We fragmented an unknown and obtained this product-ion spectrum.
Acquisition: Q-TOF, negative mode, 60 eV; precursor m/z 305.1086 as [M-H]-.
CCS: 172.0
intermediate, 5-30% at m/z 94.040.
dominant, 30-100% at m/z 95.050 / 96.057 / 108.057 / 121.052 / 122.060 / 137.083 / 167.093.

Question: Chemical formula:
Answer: C14H18N4O2S
Question: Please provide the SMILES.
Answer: C(Cc1cccs1)C(=O)N1CCOC(c2nc(C)n[nH]2)C1
Question: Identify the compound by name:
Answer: 1-[2-(3-methyl-1H-1,2,4-triazol-5-yl)morpholin-4-yl]-3-(thiophen-2-yl)propan-1-one
